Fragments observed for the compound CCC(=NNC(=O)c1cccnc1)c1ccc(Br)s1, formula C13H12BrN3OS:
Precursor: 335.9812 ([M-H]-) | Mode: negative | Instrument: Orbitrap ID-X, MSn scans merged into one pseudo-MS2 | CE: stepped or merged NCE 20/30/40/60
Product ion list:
(50.003, 5) [C3N-] (78.918, 8) [Br-] (81.976, 2) (146.007, 9) (150.026, 4) [C7H6N2S-]
(174.002, 42) (200.005, 6) (214.020, 18) [C11H6N2OS-] (228.060, 4) [C12H10N3S-] (229.044, 100) [C12H9N2OS-]
(256.054, 9) [C13H10N3OS-] (335.980, 3) [C13H11BrN3OS-]
